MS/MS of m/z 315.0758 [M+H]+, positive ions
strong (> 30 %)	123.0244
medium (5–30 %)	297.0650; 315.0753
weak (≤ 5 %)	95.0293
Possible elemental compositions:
C14H10F4N2O2 (+2.2 ppm), C10H17Cl2FN4O2 (-8.7 ppm), C13H12F2N2O5 (-9.2 ppm); 75 CHNOPSFCl formulas within 10 ppm
Best-fit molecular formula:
C14H10F4N2O2
Which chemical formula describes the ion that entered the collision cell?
C14H11F4N2O2+
Compound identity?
4-fluoro-N-[2-oxo-1-(2,2,2-trifluoroethyl)-1,2-dihydropyridin-3-yl]benzamide
Canonical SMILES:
O=C(Nc1cccn(CC(F)(F)F)c1=O)c1ccc(F)cc1
Which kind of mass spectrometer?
Bruker timsTOF Pro 2
CE:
20 eV
CCS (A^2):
162.8
